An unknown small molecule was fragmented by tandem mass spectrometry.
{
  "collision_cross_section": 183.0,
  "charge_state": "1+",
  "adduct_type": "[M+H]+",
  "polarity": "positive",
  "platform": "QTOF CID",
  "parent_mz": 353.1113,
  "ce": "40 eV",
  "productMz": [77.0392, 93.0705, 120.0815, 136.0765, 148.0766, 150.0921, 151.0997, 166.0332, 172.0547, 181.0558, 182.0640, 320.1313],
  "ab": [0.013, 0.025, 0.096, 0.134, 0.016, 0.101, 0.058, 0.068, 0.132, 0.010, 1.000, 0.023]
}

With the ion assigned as [M+H]+, the free molecule has mass 353.1113 - 1.0073 = 352.1040.
Elemental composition C15H20N4O2S2 (+3.6 ppm, RDBE 8), picked from 107 formulas within 10 ppm.
Assigned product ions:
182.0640 C9H12NOS+, loss of C6H9N3OS
172.0547 C6H10N3OS+, loss of C9H11NOS
166.0332 C8H8NOS+, loss of C7H13N3OS
150.0921 C9H12NO+, loss of C6H9N3OS2
136.0765 C8H10NO+, loss of C7H11N3OS2
120.0815 C8H10N+, loss of C7H11N3O2S2
This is 4-(5-{[(4-methoxy-3,5-dimethylpyridin-2-yl)methyl]sulfanyl}-1,3,4-thiadiazol-2-yl)morpholine (C15H20N4O2S2): COc1c(C)cnc(CSc2nnc(N3CCOCC3)s2)c1C
